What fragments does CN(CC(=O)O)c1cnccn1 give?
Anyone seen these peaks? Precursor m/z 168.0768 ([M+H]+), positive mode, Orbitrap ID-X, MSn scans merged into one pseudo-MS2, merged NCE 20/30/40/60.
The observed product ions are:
BIG PEAKS (>30%): 81.045 [C4H5N2+] 95.060 109.063 [C5H7N3+] 124.087 [C6H10N3+] 168.077 [C7H10N3O2+] | MID-SIZE PEAKS (5-30%): 54.034 [C3H4N+] 80.037 [C4H4N2+] 122.071 [C6H8N3+]
